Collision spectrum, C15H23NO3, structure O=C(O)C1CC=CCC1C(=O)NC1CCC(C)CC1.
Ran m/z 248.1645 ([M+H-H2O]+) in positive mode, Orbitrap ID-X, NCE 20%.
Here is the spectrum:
#ProductMz	Rel. Int.	annotation
152.070	999	C8H10NO2+
248.164	575	C15H22NO2+
97.101	419	C7H13+
81.070	143	C6H9+
55.054	96	C4H7+
124.076	28	C7H10NO+
